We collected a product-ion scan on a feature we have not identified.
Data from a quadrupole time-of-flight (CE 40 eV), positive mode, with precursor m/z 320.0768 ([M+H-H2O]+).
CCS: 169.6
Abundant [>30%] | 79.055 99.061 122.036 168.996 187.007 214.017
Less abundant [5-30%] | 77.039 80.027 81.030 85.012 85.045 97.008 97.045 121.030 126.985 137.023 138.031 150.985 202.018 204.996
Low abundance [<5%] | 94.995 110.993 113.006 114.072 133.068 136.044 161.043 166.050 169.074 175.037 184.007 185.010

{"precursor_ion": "C13H16F2NO4S+", "fragments": "214.017 C8H8NO4S+; 187.007 C7H7O4S+; 168.996 C7H5O3S+; 122.036 C7H6O2+; 99.061 C6H8F+", "formula": "C13H17F2NO5S", "rdbe": "5", "groups": "carboxylic acid, sulfonamide, furan", "smiles": "Cc1oc(C)c(S(=O)(=O)NCC2CCCC2(F)F)c1C(=O)O"}
